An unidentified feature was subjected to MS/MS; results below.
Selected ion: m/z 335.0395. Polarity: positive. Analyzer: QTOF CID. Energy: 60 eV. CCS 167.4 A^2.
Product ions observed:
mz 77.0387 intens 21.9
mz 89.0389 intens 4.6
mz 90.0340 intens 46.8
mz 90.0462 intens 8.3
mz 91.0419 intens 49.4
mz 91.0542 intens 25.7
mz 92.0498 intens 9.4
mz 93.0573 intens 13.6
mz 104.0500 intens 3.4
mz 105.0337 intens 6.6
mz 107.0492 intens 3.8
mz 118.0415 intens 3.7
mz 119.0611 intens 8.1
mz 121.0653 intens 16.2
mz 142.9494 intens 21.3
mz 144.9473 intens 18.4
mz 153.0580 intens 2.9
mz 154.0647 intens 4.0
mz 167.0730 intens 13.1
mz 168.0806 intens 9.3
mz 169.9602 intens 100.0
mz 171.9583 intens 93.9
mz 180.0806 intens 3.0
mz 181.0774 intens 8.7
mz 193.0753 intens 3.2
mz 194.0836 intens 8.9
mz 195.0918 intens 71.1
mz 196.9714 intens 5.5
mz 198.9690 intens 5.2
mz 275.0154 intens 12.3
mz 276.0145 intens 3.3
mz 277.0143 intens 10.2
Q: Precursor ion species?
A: [M+H]+
Q: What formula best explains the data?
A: C15H15BrN2O2
Q: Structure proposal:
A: COC(C(=O)Nc1ncc(C)cc1Br)c1ccccc1
